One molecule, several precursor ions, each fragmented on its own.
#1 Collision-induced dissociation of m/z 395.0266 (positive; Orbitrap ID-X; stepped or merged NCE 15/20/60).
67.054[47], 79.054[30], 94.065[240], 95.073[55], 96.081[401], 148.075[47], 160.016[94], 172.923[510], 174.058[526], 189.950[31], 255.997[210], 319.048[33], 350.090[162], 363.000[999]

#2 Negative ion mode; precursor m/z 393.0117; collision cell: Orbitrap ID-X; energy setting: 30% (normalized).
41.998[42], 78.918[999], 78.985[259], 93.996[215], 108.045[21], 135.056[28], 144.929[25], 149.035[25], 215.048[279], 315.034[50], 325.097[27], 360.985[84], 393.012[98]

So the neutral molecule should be 394.0193 from 395.0266 as [M+H]+, 394.0190 from 393.0117 as [M-H]-.
formula: C13H19BrN2O5S
fragments: from the [M+H]+ precursor, 363.000 C12H16BrN2O4S+, 174.058 C7H12NO2S+, 172.923 C5H2BrO2+, 96.081 C6H10N+, 94.065 C6H8N+
smiles: COC1(CNC(=O)c2ccc(Br)o2)CCN(S(C)(=O)=O)CC1
